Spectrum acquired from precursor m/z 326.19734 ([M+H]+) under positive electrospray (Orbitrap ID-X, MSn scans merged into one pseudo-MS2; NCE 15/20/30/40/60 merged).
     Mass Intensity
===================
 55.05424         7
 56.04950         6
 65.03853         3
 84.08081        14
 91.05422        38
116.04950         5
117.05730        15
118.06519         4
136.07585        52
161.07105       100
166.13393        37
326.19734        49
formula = C18H23N5O
precursor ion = C18H24N5O+
fragments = 166.13393 C9H16N3+; 161.07105 C9H9N2O+; 117.05730 C8H7N+
smiles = c12ccc(NC(=O)N3CCC(c4ccnn4C)CC3)nc1CCC2
